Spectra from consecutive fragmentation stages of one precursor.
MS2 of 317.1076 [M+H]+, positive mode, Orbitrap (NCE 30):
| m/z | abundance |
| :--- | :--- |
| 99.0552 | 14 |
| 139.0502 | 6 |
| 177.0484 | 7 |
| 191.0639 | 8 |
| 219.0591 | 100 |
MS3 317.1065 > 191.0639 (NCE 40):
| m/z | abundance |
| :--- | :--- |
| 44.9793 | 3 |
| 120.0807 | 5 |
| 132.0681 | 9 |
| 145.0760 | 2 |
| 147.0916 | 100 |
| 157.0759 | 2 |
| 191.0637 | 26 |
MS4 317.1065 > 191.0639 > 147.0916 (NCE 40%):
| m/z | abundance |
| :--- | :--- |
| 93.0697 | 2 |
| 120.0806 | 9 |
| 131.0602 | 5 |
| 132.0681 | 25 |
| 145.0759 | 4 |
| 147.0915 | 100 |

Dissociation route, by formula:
C15H17N4O2S+ -(C5H6N2O2)-> C10H11N2S+ -(CS)-> C9H11N2+
1. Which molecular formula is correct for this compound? C15H16N4O2S
2. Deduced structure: N(C(=O)CSc1nc2cc(C)c(C)cc2[nH]1)c1cc(C)on1
